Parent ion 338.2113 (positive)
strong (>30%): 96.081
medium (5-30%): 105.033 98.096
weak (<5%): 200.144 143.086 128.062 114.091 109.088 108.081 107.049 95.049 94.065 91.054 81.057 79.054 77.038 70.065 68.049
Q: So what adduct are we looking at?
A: [M+H]+
Q: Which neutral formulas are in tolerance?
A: C22H27NO2 (-0.5 ppm), C14H29ClFN5O (-1.3 ppm), C14H31N3O4S (+1.5 ppm); 12 CHNOPSFCl formulas within 5 ppm
Q: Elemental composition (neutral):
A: C22H27NO2
Q: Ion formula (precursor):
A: C22H28NO2+
Q: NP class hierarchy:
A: Alkaloids / Lysine alkaloids / Piperidine alkaloids
Q: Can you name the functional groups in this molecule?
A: ketone, alcohol, tertiary amine, benzene ring, piperidine
Q: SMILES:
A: c1ccc(C(O)CC2CCCC(CC(=O)c3ccccc3)N2C)cc1
Q: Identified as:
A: lobeline
Q: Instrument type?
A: Orbitrap ID-X
Q: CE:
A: 60% (normalized)
